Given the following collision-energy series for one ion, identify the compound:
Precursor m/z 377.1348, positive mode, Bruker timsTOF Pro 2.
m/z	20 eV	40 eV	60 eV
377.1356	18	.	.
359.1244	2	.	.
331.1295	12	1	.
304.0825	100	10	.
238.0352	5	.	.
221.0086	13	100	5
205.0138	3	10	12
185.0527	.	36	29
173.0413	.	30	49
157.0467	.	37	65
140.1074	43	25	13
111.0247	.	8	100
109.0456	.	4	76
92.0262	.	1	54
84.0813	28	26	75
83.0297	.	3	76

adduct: [M+H]+
fragments: 331.1295 C15H21F2N2O2S+, 304.0825 C13H16F2NO3S+, 221.0086 C8H7F2O3S+, 205.0138 C8H7F2O2S+, 157.0467 C8H7F2O+, 140.1074 C8H14NO+, 92.0262 C6H4O+, 84.0813 C5H10N+
formula: C16H22F2N2O4S
smiles: O=C(NCC)C1(NS(=O)(=O)c2ccc(OCC(F)F)cc2)CCCC1
